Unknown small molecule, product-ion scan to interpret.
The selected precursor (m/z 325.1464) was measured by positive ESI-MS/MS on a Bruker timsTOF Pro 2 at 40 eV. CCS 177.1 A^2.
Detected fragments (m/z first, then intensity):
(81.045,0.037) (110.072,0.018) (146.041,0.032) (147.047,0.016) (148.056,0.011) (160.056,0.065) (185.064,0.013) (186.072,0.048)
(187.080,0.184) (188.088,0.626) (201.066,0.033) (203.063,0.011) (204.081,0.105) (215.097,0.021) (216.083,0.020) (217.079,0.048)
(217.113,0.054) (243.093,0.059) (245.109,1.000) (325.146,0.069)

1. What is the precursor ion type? [M+H]+
2. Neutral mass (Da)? 324.1386
3. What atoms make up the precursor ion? C18H18FN4O+
4. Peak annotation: 245.109 C14H14FN2O+; 243.093 C14H12FN2O+; 188.088 C12H11FN+; 187.080 C12H10FN+; 160.056 C10H7FN+
5. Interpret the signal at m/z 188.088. C12H11FN+
6. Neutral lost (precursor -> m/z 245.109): C4H4N2
7. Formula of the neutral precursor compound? C18H17FN4O
8. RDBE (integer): 12
9. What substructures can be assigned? amide; benzene ring; pyridine; pyrazole; aryl fluoride
10. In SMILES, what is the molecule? CN(Cc1cn[nH]c1)C(=O)c1cc(C2CC2)nc2ccc(F)cc12
